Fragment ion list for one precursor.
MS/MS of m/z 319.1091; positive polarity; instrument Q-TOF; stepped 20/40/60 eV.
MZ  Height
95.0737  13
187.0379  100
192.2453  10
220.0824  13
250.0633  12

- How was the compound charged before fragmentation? [M+H]+
- What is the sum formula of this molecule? C16H15FN2O4
- Structure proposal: NC(=O)C1CC(F)CN1C(=O)c1ccc(Oc2ccccc2)o1
- Identify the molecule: (2S,4R)-4-fluoro-1-(5-phenoxyfuran-2-carbonyl)pyrrolidine-2-carboxamide
